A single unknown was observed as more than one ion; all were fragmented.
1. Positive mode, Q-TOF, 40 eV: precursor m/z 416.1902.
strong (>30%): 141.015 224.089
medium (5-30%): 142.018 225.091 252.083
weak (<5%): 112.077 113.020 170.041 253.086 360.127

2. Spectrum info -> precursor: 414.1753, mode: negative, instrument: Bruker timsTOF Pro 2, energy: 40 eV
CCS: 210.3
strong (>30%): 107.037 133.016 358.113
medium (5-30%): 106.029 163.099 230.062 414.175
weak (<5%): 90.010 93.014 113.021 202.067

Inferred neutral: 415.1829 from 416.1902 as [M+H]+; 415.1826 from 414.1753 as [M-H]-
{"formula": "C21H23F2N5O2", "fragments": "from the [M+H]+ precursor, 360.127 C17H16F2N5O2+; 252.083 C13H12F2NO2+; 224.089 C12H12F2NO+; 141.015 C7H3F2O+", "smiles": "CC(C)(C)n1cc(C#N)c(NC(=O)C2CCN(C(=O)c3ccc(F)cc3F)CC2)n1"}
